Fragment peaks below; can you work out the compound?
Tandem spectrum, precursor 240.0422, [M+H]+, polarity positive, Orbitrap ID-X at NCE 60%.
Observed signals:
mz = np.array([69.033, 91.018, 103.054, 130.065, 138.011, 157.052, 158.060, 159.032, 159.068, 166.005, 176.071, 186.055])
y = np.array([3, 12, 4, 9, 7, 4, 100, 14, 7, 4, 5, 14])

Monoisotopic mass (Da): 239.0349. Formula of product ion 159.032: C9H5NO2+. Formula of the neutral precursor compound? C11H10ClNO3. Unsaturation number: 7. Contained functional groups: carboxylic acid, lactam, benzene ring, aryl chloride. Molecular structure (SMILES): O=C(O)c1ccc(Cl)c(N2CCCC2=O)c1.
